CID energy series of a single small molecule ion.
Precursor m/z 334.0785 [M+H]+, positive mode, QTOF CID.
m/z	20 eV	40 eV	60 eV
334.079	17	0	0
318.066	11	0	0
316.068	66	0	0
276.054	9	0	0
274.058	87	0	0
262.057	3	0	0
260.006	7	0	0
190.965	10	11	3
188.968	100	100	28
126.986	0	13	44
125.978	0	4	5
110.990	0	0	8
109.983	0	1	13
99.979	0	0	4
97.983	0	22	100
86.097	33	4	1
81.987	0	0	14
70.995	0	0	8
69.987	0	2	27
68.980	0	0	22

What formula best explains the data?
C13H19NO5S2
Annotation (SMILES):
CC(C)CN(CCC(=O)O)C(=O)c1ccc(S(C)(=O)=O)s1
Proper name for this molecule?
3-[1-(5-methanesulfonylthiophen-2-yl)-N-(2-methylpropyl)formamido]propanoic acid
